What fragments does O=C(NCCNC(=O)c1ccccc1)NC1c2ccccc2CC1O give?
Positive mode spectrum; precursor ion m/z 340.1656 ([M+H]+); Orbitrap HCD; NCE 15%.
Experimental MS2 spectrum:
BIG PEAKS [> 30 %]:
105.034 [C7H5O+], 150.091 [C9H12NO+], 165.102 [C9H13N2O+], 191.081 [C10H11N2O2+]
MID-SIZE PEAKS [5–30 %]:
133.065 [C9H9O+], 148.076 [C9H10NO+], 208.108 [C10H14N3O2+]
SMALL PEAKS [≤ 5 %]:
340.166 [C19H22N3O3+]
